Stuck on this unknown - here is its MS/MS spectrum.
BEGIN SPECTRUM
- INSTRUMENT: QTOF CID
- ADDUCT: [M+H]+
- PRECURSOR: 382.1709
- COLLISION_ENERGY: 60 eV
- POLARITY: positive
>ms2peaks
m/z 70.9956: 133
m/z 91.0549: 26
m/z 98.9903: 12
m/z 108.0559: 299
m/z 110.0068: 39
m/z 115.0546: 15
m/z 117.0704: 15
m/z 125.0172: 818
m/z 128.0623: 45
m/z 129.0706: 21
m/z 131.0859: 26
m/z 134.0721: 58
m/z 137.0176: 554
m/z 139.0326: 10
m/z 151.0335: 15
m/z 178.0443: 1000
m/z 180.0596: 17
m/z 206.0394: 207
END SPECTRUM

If [M+H]+ is correct, the neutral compound is 382.1709 - 1.0073 = 381.1636 Da.
81 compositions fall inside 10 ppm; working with C20H23N5OS (+3.4 ppm; RDBE 12).
Reading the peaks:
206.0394 C9H8N3OS+, loss of C11H16N2
178.0443 C8H8N3S+, loss of C12H16N2O
137.0176 C6H5N2S+, loss of C14H19N3O
128.0623 C10H8+, loss of C10H16N5OS
125.0172 C5H5N2S+, loss of C15H19N3O
110.0068 C5H4NS+, loss of C15H20N4O
Which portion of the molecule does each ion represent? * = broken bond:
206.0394 *C(=O)c1sc(-c2cnn(C)c2)nc1C
178.0443 *c1sc(-c2cnn(C)c2)nc1C
Match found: C20H23N5OS / n1cc(-c2nc(C)c(C(=O)N3CC(CN)C(c4ccccc4)C3)s2)cn1C
